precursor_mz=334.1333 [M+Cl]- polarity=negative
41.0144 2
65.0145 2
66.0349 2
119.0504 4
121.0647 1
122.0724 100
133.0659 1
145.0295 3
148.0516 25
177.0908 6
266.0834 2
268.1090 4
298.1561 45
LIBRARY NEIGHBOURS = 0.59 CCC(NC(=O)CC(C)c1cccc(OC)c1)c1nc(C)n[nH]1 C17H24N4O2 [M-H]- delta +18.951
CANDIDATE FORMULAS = C9H23ClFN7O (+0.8 ppm), C8H23FN7O2P (+1.4 ppm), C11H27Cl2N5 (-1.5 ppm), C17H21N3O2 (+1.7 ppm), C14H25ClF3N (+3.8 ppm); 12 CHNOPSFCl formulas within 5 ppm
FORMULA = C17H21N3O2
RDBE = 9
SMILES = COc1ccc(CC(C)C(=O)Nc2cc(C3CC3)[nH]n2)cc1
INSTRUMENT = Orbitrap ID-X, MSn scans merged into one pseudo-MS2
COLLISION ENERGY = NCE 15/20/40/60 merged
